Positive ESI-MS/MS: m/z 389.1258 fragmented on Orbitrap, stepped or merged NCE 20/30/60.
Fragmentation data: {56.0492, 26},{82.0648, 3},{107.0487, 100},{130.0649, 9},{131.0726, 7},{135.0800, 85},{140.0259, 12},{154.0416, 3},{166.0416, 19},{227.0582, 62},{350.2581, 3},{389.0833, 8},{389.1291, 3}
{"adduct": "[M+H]+", "formula": "C20H21ClN2O4", "smiles": "CCOc1ccc(CC(=O)NCC2CN(c3ccc(Cl)cc3)C(=O)O2)cc1"}
